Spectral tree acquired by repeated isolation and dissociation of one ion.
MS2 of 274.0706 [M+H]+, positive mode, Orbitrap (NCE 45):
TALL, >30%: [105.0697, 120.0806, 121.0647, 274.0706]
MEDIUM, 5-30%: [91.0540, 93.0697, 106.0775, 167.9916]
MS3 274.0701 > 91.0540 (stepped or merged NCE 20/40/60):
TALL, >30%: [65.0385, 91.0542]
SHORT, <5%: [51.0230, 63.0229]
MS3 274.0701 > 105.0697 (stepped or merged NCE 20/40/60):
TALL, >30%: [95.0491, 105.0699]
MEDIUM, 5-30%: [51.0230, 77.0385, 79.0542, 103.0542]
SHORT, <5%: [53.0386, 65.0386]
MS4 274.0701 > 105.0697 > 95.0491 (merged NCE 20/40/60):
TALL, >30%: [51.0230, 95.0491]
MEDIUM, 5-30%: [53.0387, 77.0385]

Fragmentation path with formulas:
C15H13FNOS+ -(C8H6FNOS)-> C7H7+
C15H13FNOS+ -(C7H4FNOS)-> C8H9+
Deduce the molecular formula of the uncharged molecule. C15H12FNOS. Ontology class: Organoheterocyclic compounds / Benzothiazoles. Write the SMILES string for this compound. Cc1ccc(C)c(-n2sc3cc(F)ccc3c2=O)c1.
